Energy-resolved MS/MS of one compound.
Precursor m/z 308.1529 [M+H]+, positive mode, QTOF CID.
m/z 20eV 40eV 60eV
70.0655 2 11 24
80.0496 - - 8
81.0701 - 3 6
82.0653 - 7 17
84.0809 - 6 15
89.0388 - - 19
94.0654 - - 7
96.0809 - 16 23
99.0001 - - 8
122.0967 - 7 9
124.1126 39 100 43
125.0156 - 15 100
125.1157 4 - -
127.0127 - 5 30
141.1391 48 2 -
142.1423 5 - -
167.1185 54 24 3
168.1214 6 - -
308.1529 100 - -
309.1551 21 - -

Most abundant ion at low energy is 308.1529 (C16H23ClN3O+); at high energy it is 125.0156 (C7H6Cl+).
Fragments: 167.1185 C9H15N2O+; 141.1391 C8H17N2+; 125.0156 C7H6Cl+; 124.1126 C8H14N+; 96.0809 C6H10N+; 89.0388 C7H5+; 84.0809 C5H10N+; 82.0653 C5H8N+
Formula: C16H22ClN3O
Smiles: O=C(NCc1ccccc1Cl)NC1CCN(C2CC2)CC1
Name: 3-[(2-chlorophenyl)methyl]-1-(1-cyclopropylpiperidin-4-yl)urea
